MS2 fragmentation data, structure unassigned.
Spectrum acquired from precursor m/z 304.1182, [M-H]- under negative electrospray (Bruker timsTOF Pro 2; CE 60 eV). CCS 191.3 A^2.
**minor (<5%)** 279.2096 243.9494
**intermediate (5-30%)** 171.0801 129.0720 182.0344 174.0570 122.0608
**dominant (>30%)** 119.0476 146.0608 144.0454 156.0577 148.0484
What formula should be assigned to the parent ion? C16H18NO5-. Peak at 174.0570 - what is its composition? C10H8NO2-. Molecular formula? C16H19NO5. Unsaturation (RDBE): 8. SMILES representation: O=C(CC1CCCO1)NC(C(=O)O)c1ccc2c(c1)CCO2. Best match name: 2-(2,3-dihydro-1-benzofuran-5-yl)-2-[2-(oxolan-2-yl)acetamido]acetic acid.
